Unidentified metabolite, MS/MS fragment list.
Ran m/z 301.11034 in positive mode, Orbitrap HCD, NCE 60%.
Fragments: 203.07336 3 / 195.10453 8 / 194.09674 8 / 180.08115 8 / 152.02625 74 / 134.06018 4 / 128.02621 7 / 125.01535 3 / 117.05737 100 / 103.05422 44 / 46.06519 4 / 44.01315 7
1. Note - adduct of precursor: [M+H]+
2. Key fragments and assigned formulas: 152.02625 C8H7ClN+, 117.05737 C8H7N+, 103.05422 C8H7+
3. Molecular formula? C17H17ClN2O
4. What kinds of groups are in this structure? aniline nitrogen, benzene ring, aryl chloride
5. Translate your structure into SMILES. c1cccc(C2(C)OC(=NCC)Nc3ccc(Cl)cc32)c1
6. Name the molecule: 6-chloro-N-ethyl-4-methyl-4-phenyl-3,1-benzoxazin-2-amine
